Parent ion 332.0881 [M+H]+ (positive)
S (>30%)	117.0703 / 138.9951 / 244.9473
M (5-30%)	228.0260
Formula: C18H18ClNOS
Smiles: O=C(c1ccccc1Cl)N1CCSC(c2ccccc2)CC1
Instrument: Orbitrap ID-X
Collision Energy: NCE 30
